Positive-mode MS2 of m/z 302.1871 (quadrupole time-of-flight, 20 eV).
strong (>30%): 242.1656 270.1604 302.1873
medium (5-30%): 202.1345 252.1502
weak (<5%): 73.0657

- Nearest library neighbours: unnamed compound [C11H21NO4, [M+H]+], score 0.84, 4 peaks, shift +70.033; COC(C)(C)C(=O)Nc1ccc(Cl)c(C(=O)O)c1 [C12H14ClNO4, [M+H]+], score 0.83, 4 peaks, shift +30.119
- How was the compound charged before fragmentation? [M+H]+
- Provide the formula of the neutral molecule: C17H23N3O2
- What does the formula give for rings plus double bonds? 8
- Compound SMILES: COC(C)(C)C(=O)Nc1cc(CCc2ccccc2C)n[nH]1
